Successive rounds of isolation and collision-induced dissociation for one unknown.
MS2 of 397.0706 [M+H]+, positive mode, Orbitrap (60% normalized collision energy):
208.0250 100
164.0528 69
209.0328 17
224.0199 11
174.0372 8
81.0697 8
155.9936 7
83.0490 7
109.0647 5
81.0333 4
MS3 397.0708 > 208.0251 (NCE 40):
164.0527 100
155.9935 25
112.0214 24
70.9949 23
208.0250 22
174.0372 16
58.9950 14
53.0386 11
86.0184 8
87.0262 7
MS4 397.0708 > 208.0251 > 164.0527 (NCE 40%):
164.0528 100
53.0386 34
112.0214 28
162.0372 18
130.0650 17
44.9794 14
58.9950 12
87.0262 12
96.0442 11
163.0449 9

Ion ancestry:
C17H21N2O3S3+ -(C7H11NO3S)-> C10H10NS2+ -(CS)-> C9H10NS+
FORMULA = C17H20N2O3S3
SMILES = Cc1nc(-c2cc(S(=O)(=O)NC(C)Cc3ccco3)c(C)s2)sc1C
